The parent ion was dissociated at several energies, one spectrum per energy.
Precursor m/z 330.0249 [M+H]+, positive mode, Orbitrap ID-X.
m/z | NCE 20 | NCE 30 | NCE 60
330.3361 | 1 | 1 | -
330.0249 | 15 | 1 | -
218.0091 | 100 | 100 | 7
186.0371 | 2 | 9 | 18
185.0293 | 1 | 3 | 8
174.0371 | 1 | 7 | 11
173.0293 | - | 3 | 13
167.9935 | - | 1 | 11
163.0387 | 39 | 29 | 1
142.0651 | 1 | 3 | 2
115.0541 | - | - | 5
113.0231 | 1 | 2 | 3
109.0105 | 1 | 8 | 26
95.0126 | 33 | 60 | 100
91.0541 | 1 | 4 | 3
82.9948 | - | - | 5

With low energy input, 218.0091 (C11H8NS2+) is the prominent product ion; with high energy input, 95.0126 (C5H3O2+) is.
Key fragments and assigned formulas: 218.0091 C11H8NS2+, 167.9935 C7H6NS2+, 163.0387 C9H7O3+, 95.0126 C5H3O2+
Best-fit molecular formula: C16H11NO3S2
Structure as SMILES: O=C(OCC#CCSc1nc2ccccc2s1)c1ccco1
